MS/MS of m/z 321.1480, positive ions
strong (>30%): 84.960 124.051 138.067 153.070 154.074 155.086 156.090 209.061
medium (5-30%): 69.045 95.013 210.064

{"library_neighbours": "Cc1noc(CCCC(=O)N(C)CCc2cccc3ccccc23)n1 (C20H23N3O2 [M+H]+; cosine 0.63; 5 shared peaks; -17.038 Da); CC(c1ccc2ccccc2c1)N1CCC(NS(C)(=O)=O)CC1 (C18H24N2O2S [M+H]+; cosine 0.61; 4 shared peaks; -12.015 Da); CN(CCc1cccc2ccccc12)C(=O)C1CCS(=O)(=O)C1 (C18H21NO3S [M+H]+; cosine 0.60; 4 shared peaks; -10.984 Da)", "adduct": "[M]+", "formula": "C19H19N3O2", "precursor_ion": "C19H19N3O2+", "fragments": "155.086 C12H11+, 153.070 C12H9+, 124.051 C5H6N3O+", "groups": "secondary amine, benzene ring, furan", "smiles": "CNC(C)Cc1noc(-c2oc3c(ccc4ccccc43)c2C)n1", "instrument": "Orbitrap ID-X", "collision_energy": "60% (normalized)"}
